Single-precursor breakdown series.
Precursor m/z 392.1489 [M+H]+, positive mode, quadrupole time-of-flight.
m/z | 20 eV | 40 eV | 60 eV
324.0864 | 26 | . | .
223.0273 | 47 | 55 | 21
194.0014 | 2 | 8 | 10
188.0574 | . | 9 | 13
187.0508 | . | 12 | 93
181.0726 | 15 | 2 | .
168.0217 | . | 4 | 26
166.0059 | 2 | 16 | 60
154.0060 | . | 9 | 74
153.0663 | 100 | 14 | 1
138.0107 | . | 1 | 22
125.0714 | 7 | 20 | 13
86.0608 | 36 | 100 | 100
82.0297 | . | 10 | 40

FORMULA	C18H22ClN5O3
SMILES	O=C(Cn1cc(C(=O)Nc2cc(Cl)ccc2OCC2CCC2)nn1)N(C)C
